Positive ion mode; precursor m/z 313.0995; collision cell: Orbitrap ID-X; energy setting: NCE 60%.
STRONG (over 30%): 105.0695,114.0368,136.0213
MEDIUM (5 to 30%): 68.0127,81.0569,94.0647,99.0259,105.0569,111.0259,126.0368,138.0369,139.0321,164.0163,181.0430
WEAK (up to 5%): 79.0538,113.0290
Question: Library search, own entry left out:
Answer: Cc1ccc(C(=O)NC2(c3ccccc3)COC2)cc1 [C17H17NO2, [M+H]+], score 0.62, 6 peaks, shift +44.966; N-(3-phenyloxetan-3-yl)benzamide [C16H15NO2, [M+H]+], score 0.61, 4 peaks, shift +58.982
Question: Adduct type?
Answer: [M+H]+
Question: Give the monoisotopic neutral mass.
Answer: 312.0932
Question: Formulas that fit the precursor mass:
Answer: C11H19Cl2FN4O (+0.7 ppm), C12H16F4N2OS (+0.9 ppm), C17H16N2O2S (-3.3 ppm), C8H15F2N6O3P (+3.5 ppm), C15H10F2N6 (-4.1 ppm); 30 CHNOPSFCl formulas within 5 ppm
Question: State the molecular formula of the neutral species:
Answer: C17H16N2O2S
Question: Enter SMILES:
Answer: Cc1ccc(CC(=O)Nc2cc(-c3ccc(C)s3)no2)cc1
Question: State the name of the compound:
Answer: 2-(4-METHYLPHENYL)-N-[3-(5-METHYLTHIOPHEN-2-YL)-1,2-OXAZOL-5-YL]ACETAMIDE
